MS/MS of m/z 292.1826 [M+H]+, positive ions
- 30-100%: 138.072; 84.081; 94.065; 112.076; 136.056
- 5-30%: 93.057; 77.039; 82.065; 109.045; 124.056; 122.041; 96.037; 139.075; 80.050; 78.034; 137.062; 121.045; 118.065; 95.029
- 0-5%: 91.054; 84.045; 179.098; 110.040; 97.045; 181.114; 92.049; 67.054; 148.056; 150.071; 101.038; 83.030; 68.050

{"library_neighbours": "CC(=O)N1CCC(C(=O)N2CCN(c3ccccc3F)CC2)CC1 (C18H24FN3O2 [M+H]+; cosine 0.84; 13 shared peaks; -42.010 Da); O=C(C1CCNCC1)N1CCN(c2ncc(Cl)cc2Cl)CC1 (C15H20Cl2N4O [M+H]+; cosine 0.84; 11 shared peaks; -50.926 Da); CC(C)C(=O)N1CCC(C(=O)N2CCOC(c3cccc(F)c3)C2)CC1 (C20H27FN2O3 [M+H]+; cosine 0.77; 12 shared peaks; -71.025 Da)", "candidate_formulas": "C18H26ClN (-0.2 ppm), C16H22FN3O (+2.2 ppm), C15H27ClFNO (-4.1 ppm), C9H19F2N9 (+7.5 ppm); 11 CHNOPSFCl formulas within 10 ppm", "formula": "C16H22FN3O", "fragments": "138.072 C8H9FN+, 136.056 C8H7FN+, 112.076 C6H10NO+, 94.065 C6H8N+, 93.057 C6H7N+, 84.081 C5H10N+, 82.065 C5H8N+, 77.039 C6H5+", "smiles": "O=C(C1CCNCC1)N1CCN(c2ccc(F)cc2)CC1", "instrument": "Bruker timsTOF Pro 2", "collision_energy": "60 eV", "ccs": "176.0"}
